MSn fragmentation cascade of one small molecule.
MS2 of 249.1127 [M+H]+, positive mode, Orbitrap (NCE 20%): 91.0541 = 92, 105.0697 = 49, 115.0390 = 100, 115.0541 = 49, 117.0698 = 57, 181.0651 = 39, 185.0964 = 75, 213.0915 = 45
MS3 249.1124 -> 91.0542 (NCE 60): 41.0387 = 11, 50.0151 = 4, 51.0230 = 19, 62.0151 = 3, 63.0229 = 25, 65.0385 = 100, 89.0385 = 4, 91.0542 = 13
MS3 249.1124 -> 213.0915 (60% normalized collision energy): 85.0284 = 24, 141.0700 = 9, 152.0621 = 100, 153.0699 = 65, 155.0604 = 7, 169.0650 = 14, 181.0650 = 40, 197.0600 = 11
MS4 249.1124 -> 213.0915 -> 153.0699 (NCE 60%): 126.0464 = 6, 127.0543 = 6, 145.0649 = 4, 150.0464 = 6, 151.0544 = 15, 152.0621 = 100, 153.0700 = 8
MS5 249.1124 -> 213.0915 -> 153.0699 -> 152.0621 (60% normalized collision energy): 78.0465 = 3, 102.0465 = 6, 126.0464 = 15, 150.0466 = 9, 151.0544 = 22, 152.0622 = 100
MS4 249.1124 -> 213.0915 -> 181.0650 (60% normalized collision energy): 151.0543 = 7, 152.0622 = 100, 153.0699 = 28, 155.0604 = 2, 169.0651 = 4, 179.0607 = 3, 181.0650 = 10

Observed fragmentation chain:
C14H17O4+ -(C7H10O4)-> C7H7+
C14H17O4+ -(H4O2)-> C14H13O2+ -(C2H4O2)-> C12H9+ -(H)-> C12H8+
C14H17O4+ -(H4O2)-> C14H13O2+ -(CH4O)-> C13H9O+
Neutral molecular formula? C14H16O4. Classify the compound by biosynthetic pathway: Shikimates and Phenylpropanoids; Styrylpyrones. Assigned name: (+)-Dihydrokawain-5-ol. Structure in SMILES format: COC1=CC(=O)OC(CCc2ccccc2)C1O.
